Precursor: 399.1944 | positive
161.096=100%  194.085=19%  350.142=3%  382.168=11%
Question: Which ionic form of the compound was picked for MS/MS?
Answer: [M+NH4]+
Question: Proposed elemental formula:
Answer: C19H27NO5S
Question: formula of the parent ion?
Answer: C19H31N2O5S+
Question: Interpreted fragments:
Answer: 382.168 C19H28NO5S+; 194.085 C7H16NO3S+; 161.096 C11H13O+
Question: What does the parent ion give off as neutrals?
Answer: H3N (ammonia from the adduct) to 382.168
Question: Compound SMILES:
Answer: COCCN(C(=O)C1CC(C)(C)Oc2ccccc21)C1CCS(=O)(=O)C1
Question: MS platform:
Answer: Orbitrap ID-X
Question: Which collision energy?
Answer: 20% (normalized)
